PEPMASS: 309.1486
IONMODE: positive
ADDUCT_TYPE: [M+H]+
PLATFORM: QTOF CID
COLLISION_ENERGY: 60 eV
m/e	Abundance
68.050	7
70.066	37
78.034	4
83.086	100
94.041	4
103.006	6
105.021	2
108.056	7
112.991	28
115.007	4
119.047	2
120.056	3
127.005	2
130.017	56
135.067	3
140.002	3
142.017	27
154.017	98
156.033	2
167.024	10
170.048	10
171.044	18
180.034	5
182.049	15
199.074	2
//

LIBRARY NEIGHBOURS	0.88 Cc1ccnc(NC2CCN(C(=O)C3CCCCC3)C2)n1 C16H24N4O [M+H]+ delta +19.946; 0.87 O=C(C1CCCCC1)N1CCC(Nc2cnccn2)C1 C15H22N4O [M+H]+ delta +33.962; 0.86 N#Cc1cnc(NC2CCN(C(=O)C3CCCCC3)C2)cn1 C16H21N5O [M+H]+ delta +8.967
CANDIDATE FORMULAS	C12H21F5O3 (+0.8 ppm), C13H20N6OS (-2.0 ppm), C12H24N2O5S (+2.4 ppm), C15H21ClN4O (+3.0 ppm), C15H20F4O2 (+4.5 ppm); 36 CHNOPSFCl formulas within 10 ppm
FORMULA	C15H21ClN4O
FRAGMENTS	182.049 C8H9ClN3+, 171.044 C6H8ClN4+, 154.017 C6H5ClN3+, 142.017 C5H5ClN3+, 130.017 C4H5ClN3+, 112.991 C4H2ClN2+, 83.086 C6H11+, 70.066 C4H8N+
SMILES	C1CCCC(C(=O)N2CCC(Nc3ncc(Cl)cn3)C2)C1
